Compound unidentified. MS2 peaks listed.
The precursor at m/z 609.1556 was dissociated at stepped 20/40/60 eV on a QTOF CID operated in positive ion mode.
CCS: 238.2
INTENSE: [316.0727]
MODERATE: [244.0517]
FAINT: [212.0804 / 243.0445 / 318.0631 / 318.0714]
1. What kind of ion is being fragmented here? [2M+Na]+
2. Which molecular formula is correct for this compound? C13H15N3O3S
3. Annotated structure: COc1ccc(-c2nnc(SC(C)C(=O)O)n2C)cc1
